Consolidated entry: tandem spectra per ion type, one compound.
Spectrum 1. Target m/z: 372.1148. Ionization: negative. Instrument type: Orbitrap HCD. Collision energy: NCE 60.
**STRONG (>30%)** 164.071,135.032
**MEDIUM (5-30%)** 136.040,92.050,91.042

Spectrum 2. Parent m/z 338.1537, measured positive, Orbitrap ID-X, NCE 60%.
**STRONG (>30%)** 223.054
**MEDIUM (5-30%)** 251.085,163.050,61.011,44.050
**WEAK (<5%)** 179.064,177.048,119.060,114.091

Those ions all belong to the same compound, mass 337.1454 from 372.1148 as [M+Cl]-; 337.1464 from 338.1537 as [M+H]+.
Question: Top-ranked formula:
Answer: C16H23N3O3S
Question: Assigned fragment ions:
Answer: from the [M+H]+ precursor, 251.085 C12H15N2O2S+, 223.054 C10H11N2O2S+, 114.091 C6H12NO+, 44.050 C2H6N+
Question: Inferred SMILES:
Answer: CCOC(=O)c1ccc(NC(=S)NCCN2CCOCC2)cc1
